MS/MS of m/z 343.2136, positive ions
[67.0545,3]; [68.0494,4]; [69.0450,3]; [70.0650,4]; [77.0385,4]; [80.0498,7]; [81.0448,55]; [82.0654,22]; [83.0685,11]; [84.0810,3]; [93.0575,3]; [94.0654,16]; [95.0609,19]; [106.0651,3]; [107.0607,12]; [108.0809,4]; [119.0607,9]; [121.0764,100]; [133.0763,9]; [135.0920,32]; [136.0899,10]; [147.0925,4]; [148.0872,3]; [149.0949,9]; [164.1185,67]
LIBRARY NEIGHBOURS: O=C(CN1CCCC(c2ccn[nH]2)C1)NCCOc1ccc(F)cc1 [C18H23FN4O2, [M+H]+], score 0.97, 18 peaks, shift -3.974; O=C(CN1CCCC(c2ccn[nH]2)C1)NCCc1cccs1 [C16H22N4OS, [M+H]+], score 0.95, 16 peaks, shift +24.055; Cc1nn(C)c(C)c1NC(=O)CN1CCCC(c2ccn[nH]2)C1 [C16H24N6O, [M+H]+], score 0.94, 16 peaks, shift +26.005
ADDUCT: [M+H]+
FORMULA: C19H26N4O2
GROUPS: amide; tertiary amine; benzene ring; piperidine; pyrazole
SMILES: Cc1cccc(OCCNC(=O)CN2CCCC(c3ccn[nH]3)C2)c1
NAME: N-[2-(3-methylphenoxy)ethyl]-2-[3-(1H-pyrazol-5-yl)piperidin-1-yl]acetamide
INSTRUMENT: Bruker timsTOF Pro 2
COLLISION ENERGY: 60 eV
CCS: 185.9
